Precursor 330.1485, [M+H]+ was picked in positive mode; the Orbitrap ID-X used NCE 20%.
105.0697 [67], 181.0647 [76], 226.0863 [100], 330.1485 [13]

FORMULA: C22H19NO2
FRAGMENTS: 226.0863 C14H12NO2+; 181.0647 C13H9O+; 105.0697 C8H9+
SMILES: CC(NC(=O)C1c2ccccc2Oc2ccccc21)c1ccccc1
